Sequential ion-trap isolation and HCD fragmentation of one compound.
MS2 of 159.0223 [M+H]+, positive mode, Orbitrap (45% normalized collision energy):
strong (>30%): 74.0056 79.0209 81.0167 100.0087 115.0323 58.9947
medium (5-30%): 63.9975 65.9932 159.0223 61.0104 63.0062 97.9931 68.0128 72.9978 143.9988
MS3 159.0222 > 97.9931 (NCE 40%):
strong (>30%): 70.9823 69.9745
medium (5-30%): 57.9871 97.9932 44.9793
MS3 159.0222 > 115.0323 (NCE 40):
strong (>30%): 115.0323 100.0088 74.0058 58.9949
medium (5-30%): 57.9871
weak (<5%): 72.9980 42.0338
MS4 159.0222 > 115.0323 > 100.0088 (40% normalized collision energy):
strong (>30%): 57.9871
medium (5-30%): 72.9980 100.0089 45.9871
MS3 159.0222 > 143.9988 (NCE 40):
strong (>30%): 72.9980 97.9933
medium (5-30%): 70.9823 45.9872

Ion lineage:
C5H7N2O2S+ -(C2H5O2)-> C3H2N2S+
C5H7N2O2S+ -(CO2)-> C4H7N2S+ -(CH3)-> C3H4N2S+
C5H7N2O2S+ -(CH3)-> C4H4N2O2S+
Q: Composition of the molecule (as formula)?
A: C5H6N2O2S
Q: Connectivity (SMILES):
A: CNc1ncc(C(=O)O)s1
